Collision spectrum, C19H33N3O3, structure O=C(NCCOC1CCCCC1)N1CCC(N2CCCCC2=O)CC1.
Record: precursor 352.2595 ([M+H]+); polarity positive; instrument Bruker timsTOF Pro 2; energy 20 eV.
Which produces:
above 30% of base peak: 183.1497; 352.2601; 270.1816; 252.1710; 209.1288. below 5%: 227.1395.
